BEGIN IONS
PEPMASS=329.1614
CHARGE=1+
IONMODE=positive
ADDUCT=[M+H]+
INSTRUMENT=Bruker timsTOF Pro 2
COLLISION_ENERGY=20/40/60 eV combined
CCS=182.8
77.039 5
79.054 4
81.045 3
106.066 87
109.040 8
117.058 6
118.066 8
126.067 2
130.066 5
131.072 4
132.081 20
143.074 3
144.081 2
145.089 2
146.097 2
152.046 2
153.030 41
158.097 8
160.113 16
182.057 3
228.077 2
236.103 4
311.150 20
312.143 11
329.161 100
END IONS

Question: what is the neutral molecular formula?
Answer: C17H20N4O3
Question: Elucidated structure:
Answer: Cn1nc(C(=O)O)cc1C(=O)NCCC1CCc2ccccc2N1
